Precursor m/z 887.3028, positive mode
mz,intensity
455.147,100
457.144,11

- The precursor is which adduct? [2M+Na]+
- Neutral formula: C21H25ClN4O4
- RDBE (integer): 11
- Which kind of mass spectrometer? Bruker timsTOF Pro 2
- Which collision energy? 40 eV
- Collision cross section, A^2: 281.7
